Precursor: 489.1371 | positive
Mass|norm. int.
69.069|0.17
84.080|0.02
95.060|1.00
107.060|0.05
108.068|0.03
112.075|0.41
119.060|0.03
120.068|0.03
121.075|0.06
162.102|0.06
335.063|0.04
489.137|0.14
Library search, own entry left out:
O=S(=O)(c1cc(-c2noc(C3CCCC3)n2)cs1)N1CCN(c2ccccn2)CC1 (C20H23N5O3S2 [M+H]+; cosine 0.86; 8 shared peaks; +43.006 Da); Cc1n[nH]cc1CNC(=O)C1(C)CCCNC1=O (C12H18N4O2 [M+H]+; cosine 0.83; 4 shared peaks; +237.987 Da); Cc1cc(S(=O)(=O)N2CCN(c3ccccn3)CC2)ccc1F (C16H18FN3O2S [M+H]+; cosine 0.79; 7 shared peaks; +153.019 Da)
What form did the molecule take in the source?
[M+H]+
Formula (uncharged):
C21H24N6O4S2
Name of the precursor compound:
1-({4-[5-(PIPERIDINE-1-CARBONYL)-1,3,4-OXADIAZOL-2-YL]THIOPHEN-2-YL}SULFONYL)-4-(PYRIDIN-2-YL)PIPERAZINE
Which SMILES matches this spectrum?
O=C(c1nnc(-c2csc(S(=O)(=O)N3CCN(c4ccccn4)CC3)c2)o1)N1CCCCC1
Instrument:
Orbitrap ID-X
Energy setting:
45% (normalized)
